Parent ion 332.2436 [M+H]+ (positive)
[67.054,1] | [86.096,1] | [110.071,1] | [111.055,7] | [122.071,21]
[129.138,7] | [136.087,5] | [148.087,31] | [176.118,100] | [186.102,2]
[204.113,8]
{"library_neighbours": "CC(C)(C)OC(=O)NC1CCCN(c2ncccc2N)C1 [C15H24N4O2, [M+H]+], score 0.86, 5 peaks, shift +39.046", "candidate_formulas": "C13H29F4N5 (+1.3 ppm), C18H37NS2 (-1.3 ppm), C18H29N5O (-2.7 ppm); 4 CHNOPSFCl formulas within 5 ppm", "formula": "C18H29N5O", "smiles": "c1(N2CCCC(C(=O)N3CCN(CCC)CC3)C2)nccc(C)n1", "name": "4-METHYL-2-[3-(4-PROPYLPIPERAZINE-1-CARBONYL)PIPERIDIN-1-YL]PYRIMIDINE", "instrument": "Orbitrap ID-X", "collision_energy": "NCE 60"}
